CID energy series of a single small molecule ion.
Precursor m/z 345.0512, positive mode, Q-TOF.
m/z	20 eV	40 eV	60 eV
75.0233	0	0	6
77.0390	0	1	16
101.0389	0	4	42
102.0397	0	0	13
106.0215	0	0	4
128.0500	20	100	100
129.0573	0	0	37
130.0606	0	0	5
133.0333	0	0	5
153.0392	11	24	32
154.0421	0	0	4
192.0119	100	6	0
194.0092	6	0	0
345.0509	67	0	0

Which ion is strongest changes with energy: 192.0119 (C9H6NO2S+) at the low end, 128.0500 (C9H6N+) at the high end.
adduct: [M+H]+
fragments: 192.0119 C9H6NO2S+; 128.0500 C9H6N+; 101.0389 C8H5+; 77.0390 C6H5+
formula: C17H10F2N2O2S
name: N-(4-ethynyl-2,6-difluorophenyl)quinoline-8-sulfonamide
smiles: C#Cc1cc(F)c(NS(=O)(=O)c2cccc3cccnc23)c(F)c1
